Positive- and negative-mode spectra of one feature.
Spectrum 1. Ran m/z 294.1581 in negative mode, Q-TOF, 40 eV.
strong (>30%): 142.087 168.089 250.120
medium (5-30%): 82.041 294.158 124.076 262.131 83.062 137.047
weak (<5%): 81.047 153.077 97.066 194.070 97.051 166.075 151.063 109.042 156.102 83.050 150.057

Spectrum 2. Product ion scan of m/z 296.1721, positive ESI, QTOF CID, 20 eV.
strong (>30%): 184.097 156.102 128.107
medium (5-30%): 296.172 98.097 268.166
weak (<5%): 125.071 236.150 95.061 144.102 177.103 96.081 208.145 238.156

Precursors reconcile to 295.1654 from 294.1581 as [M-H]-, 295.1648 from 296.1721 as [M+H]+.
1. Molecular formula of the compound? C13H21N5O3
2. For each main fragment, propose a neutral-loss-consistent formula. from the [M-H]- precursor, 262.131 C12H16N5O2-, 168.089 C6H10N5O-, 142.087 C7H12NO2-, 124.076 C7H10NO-, 82.041 C3H4N3-
3. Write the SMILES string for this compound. COC1CCCCN(CC(=O)NCc2cnnn2C)C1=O
